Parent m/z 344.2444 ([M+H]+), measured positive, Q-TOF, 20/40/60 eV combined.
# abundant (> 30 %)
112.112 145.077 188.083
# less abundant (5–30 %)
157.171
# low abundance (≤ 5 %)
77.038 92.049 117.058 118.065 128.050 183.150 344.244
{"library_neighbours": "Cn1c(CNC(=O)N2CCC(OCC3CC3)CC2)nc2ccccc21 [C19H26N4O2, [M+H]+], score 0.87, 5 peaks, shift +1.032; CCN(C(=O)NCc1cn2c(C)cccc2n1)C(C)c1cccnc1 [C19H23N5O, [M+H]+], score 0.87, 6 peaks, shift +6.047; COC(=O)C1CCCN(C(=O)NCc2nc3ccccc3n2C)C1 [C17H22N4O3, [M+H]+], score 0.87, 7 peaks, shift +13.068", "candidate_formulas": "C19H29N5O (-0.3 ppm), C17H34N3O2P (-5.1 ppm), C18H34ClN3O (-5.6 ppm), C13H31F2N5O3 (-6.9 ppm); 11 CHNOPSFCl formulas within 10 ppm", "formula": "C19H29N5O", "fragments": "188.083 C10H10N3O+; 183.150 C10H19N2O+; 157.171 C9H21N2+; 145.077 C9H9N2+; 112.112 C7H14N+", "smiles": "CN(C)CCC1CCN(C(=O)NCc2nc3ccccc3n2C)CC1"}
